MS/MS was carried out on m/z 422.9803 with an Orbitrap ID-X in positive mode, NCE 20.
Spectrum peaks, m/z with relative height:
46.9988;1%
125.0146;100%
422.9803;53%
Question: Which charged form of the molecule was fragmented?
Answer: [M+H]+
Question: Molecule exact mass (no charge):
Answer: 421.9733
Question: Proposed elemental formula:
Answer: C16H11ClN4O2S3
Question: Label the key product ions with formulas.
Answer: 125.0146 C7H6Cl+
Question: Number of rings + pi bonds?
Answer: 13
Question: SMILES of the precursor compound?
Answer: O=S1(=O)N=C(Nc2nnc(SCc3ccccc3Cl)s2)c2ccccc21
